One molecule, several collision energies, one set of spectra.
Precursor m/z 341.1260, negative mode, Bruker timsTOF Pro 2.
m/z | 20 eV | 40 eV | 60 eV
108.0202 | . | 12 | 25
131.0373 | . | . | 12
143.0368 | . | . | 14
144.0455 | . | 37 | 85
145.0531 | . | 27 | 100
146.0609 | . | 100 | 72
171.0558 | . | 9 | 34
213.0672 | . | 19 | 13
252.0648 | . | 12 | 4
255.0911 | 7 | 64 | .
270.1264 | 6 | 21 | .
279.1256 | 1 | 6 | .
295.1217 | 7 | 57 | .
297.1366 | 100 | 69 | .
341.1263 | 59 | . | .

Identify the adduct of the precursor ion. [M-H]-
Assign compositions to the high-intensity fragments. 297.1366 C16H17N4O2-, 295.1217 C16H15N4O2-, 270.1264 C15H16N3O2-, 255.0911 C13H11N4O2-, 171.0558 C10H7N2O-, 146.0609 C9H8NO-, 144.0455 C9H6NO-, 108.0202 C4H2N3O-
Predicted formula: C17H18N4O4
Any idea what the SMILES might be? CC(C)(C(=O)O)n1cc(NC(=O)c2ccc3c(c2)CCC(=O)N3)cn1
